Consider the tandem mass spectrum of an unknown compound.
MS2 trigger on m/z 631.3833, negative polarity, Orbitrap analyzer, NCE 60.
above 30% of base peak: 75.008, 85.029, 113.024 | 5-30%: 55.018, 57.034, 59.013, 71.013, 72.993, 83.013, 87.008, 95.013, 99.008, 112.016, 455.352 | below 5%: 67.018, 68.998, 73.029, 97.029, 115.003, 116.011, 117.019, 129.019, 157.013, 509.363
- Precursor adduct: [M-H]-
- Composition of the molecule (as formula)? C36H56O9
- Name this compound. Calenduloside E
- Tentative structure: C1(O)C(OC2CCC3(C)C(CCC4(C)C3CC=C3C5CC(C)(C)CCC5(C(=O)O)CCC34C)C2(C)C)OC(C(=O)O)C(O)C1O
- Which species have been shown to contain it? Hedera taurica, Aralia elata and 12 more
